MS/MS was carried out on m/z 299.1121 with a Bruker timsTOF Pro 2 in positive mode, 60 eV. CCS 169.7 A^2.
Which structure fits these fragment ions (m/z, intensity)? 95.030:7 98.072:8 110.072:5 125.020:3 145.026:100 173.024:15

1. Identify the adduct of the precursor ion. [M+H]+
2. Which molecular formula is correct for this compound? C13H13F3N4O
3. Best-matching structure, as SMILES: c1cc(C(F)(F)F)ccc1C(=O)NCc1nnc(C)n1C
